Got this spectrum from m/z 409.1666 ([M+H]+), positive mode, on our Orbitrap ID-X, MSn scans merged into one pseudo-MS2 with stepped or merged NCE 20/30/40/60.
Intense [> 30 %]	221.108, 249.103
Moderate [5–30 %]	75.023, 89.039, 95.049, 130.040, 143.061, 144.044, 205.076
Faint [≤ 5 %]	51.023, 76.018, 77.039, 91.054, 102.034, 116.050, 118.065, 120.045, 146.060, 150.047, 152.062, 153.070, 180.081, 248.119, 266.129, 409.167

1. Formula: C25H20N4O2
2. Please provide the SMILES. CN1C(=O)C(NC(=O)c2cc3ccccc3[nH]2)N=C(c2ccccc2)c2ccccc21
3. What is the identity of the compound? Devazepide
